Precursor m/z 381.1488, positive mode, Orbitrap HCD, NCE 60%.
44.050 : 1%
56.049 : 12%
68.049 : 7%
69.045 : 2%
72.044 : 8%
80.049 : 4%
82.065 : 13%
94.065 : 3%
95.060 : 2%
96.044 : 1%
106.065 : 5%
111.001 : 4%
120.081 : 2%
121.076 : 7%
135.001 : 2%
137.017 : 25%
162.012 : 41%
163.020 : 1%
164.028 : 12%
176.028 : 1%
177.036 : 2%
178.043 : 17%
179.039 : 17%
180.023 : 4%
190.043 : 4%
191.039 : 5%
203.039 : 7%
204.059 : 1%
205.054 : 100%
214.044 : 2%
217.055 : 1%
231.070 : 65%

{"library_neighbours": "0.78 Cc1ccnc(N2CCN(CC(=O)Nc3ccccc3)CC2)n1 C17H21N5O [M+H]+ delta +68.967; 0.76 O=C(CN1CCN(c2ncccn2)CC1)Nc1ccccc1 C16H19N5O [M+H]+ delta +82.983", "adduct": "[M+H]+", "formula": "C19H20N6OS", "smiles": "O=C(CN1CCN(c2ccnc(-c3nccs3)n2)CC1)Nc1ccccc1"}
